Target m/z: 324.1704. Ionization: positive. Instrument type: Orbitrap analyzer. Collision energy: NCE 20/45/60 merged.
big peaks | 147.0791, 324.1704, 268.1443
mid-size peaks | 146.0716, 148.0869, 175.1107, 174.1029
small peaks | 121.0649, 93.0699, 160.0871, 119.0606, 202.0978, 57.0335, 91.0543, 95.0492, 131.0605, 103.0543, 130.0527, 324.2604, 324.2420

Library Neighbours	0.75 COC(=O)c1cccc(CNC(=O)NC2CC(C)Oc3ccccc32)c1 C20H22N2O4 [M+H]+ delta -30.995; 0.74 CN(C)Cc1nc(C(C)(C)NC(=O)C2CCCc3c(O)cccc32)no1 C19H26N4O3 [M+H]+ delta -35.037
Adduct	[M+H]+
Formula	C19H21N3O2
Smiles	CCC(=O)N=c1n(C)c2ccccc2n1CCOc1ccccc1
